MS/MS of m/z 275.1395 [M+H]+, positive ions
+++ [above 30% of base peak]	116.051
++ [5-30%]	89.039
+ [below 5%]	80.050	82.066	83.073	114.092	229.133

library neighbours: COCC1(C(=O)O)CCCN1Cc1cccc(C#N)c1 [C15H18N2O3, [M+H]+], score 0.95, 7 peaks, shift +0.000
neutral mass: 274.1317
candidate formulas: C10H21F3N2OS (-1.6 ppm), C15H18N2O3 (+1.8 ppm), C12H19FN2O4 (-2.4 ppm), C13H23O4P (-4.3 ppm); 18 CHNOPSFCl formulas within 10 ppm
formula: C15H18N2O3
groups: carboxylic acid, methoxy, tertiary amine, nitrile, benzene ring, pyrrolidine
smiles: c1(CN2CCCC2(COC)C(=O)O)ccc(C#N)cc1
instrument: Bruker timsTOF Pro 2
collision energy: 40 eV
ccs: 166.0
